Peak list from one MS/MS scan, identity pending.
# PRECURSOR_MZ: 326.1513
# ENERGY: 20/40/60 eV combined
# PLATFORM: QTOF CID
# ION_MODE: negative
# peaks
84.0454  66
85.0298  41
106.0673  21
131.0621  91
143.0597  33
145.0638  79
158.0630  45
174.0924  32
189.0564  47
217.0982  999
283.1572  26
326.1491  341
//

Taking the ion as [M-H]-, the neutral mass is 326.1513 + 1.0073 = 327.1586 Da.
Against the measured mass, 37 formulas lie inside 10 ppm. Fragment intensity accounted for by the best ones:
C18H21N3O3 +0.9 ppm, 98%
C15H22FN3O4 -2.6 ppm, 100%
C12H22N7O2P +4.0 ppm, 98%
C11H18FN9O2 +5.6 ppm, 98%
C15H25N3O3S -9.4 ppm, 98%
Fragment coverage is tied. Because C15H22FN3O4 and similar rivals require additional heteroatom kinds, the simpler C18H21N3O3 is chosen (+0.9 ppm; RDBE 10).
The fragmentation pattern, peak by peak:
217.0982 C12H13N2O2-, loss of C6H7NO
174.0924 C11H12NO-, loss of C7H8N2O2
158.0630 C10H8NO-, loss of C8H12N2O2
131.0621 C8H7N2-, loss of C10H13NO3
84.0454 C4H6NO-, loss of C14H14N2O2
Likely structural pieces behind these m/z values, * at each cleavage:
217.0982 *NC(=O)c1ccccc1N(C)C(=O)C1CC1
174.0924 *c1ccccc1N(C)C(=O)C1CC1
158.0630 *c1ccccc1N(*)C(=O)C1CC1
84.0454 *N(*)C(=O)C1CC1
Our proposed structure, n1oc(C)c(CNC(=O)c2ccccc2N(C)C(=O)C2CC2)c1C, matches the formula C18H21N3O3.
